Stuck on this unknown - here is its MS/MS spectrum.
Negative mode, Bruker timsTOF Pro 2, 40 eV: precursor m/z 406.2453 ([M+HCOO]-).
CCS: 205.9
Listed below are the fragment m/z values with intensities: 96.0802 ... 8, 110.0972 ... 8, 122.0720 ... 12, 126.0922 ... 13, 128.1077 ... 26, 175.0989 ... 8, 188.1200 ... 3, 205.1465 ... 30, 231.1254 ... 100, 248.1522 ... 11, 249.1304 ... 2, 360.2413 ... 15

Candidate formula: C19H31N5O2. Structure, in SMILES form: CCc1cc(N2CCC(NC(=O)N3CCCCC3CCO)CC2)ncn1.
